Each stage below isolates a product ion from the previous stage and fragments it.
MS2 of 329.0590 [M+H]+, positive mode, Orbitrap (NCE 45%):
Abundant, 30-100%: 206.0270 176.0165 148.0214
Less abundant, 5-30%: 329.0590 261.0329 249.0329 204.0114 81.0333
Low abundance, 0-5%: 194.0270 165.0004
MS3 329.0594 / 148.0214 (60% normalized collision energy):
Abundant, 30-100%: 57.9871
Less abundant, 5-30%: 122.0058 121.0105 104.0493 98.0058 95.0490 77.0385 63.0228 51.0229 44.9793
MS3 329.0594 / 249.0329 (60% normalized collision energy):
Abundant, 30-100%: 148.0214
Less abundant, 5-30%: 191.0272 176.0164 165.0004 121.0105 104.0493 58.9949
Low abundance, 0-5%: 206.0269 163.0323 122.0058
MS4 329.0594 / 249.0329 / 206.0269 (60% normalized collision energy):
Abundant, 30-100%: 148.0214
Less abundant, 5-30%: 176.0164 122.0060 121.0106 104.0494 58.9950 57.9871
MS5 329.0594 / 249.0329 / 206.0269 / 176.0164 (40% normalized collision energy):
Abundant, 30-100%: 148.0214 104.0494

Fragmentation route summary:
C16H13N2O4S+, minus C8H7NO4 gives C8H6NS+
C16H13N2O4S+, minus C5H4O gives C11H9N2O3S+, minus CHNO gives C10H8NO2S+, minus CH2O gives C9H6NOS+
Formula: C16H12N2O4S
Smiles: O=C(NCc1ccoc1)c1cnc(-c2ccc3c(c2)OCO3)s1
